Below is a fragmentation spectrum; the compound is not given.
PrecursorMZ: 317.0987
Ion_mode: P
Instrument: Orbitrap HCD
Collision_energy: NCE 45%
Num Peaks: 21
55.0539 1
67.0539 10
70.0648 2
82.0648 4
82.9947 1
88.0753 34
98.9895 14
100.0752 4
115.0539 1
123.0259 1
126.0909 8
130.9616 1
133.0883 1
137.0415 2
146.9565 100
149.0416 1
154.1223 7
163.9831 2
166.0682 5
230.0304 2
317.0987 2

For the [M+H]+ case the neutral comes to 317.0987 - 1.0073 = 316.0914 Da.
How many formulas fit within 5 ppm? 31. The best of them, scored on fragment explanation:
C13H20N2O3S2 -0.4 ppm, 99%
C9H17FN2O9 -1.2 ppm, 87%
C11H20ClF2N2O2P -1.5 ppm, 87%
The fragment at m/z 82.9947 argues against C9H17FN2O9, since only C13H20N2O3S2 gives a fit, namely C4H3S+.
Preferred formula C13H20N2O3S2 -- -0.4 ppm, RDBE 5, strongest fragment support.
So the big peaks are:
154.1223 C9H16NO+, loss of C4H5NO2S2
146.9565 C4H3O2S2+, loss of C9H18N2O
126.0909 C7H12NO+, loss of C6H9NO2S2
88.0753 C4H10NO+, loss of C9H11NO2S2
67.0539 C5H7+, loss of C8H14N2O3S2
Substructures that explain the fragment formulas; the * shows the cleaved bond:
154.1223 *CC1(N2CCOCC2)CCC1
146.9565 *S(=O)(=O)c1cccs1
88.0753 *N1CCOCC1
67.0539 *CC1(*)CCC1
Record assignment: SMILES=O=S(=O)(NCC1(N2CCOCC2)CCC1)c1cccs1; formula=C13H20N2O3S2
